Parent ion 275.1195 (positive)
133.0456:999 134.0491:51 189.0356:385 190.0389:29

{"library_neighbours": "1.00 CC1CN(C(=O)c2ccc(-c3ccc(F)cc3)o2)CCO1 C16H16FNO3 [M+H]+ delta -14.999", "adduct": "[M+H]+", "formula": "C15H15FN2O2", "smiles": "O=C(c1ccc(-c2ccc(F)cc2)o1)N1CCNCC1", "instrument": "Bruker timsTOF Pro 2", "collision_energy": "40 eV", "ccs": "163.0"}
